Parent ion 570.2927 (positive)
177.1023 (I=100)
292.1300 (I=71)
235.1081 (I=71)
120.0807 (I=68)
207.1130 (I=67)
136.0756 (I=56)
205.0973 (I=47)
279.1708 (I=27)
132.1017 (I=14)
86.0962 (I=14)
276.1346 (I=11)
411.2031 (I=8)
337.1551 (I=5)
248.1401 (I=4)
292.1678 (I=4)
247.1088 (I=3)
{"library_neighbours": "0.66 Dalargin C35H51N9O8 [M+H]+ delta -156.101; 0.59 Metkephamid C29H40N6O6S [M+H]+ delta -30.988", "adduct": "[M+H]+", "candidate_formulas": "C29H39N5O7 (+0.8 ppm), C29H42ClF6NO (-0.9 ppm), C33H36F5N3 (+4.4 ppm); 155 CHNOPSFCl formulas within 5 ppm", "formula": "C29H39N5O7", "class": "Amino acids, peptides, and analogues", "groups": "carboxylic acid; amide; phenol; primary amine; benzene ring", "smiles": "CC(C)CC(NC(=O)C(Cc1ccccc1)NC(=O)CNC(=O)C(C)NC(=O)C(N)Cc1ccc(O)cc1)C(=O)O", "name": "DADLE", "instrument": "Orbitrap ID-X", "collision_energy": "NCE 30%"}
